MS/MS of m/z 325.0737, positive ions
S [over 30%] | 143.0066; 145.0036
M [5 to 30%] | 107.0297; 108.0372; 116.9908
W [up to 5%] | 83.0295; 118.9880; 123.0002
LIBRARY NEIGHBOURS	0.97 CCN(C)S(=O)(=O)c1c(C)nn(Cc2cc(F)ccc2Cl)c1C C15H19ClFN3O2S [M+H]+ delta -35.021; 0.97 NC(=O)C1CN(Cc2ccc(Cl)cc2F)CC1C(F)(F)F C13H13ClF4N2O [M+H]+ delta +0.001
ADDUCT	[M+H]+
FORMULA	C13H13ClF4N2O
FRAGMENTS	108.0372 C7H5F+; 107.0297 C7H4F+
RDBE	6
GROUPS	amide; tertiary amine; benzene ring; pyrrolidine; trifluoromethyl; aryl fluoride; aryl chloride
SMILES	NC(=O)C1CN(Cc2c(F)cccc2Cl)CC1C(F)(F)F
NAME	(3S,4S)-1-[(2-chloro-6-fluorophenyl)methyl]-4-(trifluoromethyl)pyrrolidine-3-carboxamide
INSTRUMENT	Bruker timsTOF Pro 2
COLLISION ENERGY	60 eV
CCS	159.9
